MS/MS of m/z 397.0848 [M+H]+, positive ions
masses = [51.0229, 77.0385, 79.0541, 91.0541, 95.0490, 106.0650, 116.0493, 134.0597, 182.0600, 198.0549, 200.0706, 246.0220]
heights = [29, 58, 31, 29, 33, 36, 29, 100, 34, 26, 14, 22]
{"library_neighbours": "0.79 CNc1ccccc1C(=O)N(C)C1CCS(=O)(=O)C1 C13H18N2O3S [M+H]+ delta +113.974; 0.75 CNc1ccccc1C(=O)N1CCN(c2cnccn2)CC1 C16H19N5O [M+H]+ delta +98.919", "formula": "C20H16N2O5S", "fragments": "182.0600 C12H8NO+, 134.0597 C8H8NO+, 116.0493 C8H6N+, 106.0650 C7H8N+, 95.0490 C6H7O+, 91.0541 C7H7+, 79.0541 C6H7+, 77.0385 C6H5+", "diagnostic_ions": "77.0385 = phenyl", "rdbe": "14", "smiles": "CN1C(=O)c2cccc3c(S(=O)(=O)N(C)c4ccccc4C(=O)O)ccc1c23", "instrument": "Orbitrap ID-X, MSn scans merged into one pseudo-MS2", "collision_energy": "merged NCE 15/20/40/60"}
